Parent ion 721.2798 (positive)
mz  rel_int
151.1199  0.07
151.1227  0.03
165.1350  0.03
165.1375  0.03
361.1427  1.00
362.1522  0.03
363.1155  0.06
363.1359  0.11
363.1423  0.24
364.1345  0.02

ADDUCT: [2M+H]+
FORMULA: C18H21ClN4O2
FRAGMENTS: 361.1427 C18H22ClN4O2+
SMILES: O=C(Nc1cnn(Cc2ccc(Cl)cc2)c1)N1CCC2(CCOC2)C1
INSTRUMENT: Bruker timsTOF Pro 2
COLLISION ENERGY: 20 eV
CCS: 272.4
